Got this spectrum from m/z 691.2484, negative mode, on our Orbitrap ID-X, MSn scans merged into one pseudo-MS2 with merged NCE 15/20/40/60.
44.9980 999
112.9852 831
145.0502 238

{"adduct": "[M+Cl]-", "formula": "C30H44N2O14", "fragments": "145.0502 C6H9O4-; 44.9980 CHO2-", "name": "amyloid P-IN-1", "smiles": "C(CCCC(=O)N1CCCC1C(=O)OCOC(=O)OC1CCOCC1)C(=O)N1CCCC1C(=O)OCOC(=O)OC1CCOCC1"}
